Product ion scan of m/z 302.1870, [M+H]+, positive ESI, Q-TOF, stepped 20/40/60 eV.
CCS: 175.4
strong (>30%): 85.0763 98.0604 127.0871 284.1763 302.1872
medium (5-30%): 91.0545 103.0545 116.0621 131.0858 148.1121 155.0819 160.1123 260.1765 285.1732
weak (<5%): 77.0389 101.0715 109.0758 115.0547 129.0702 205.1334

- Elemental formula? C17H23N3O2
- SMILES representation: O=C1CCN(CC(=O)NCC2(c3ccccc3)CC2)CCN1
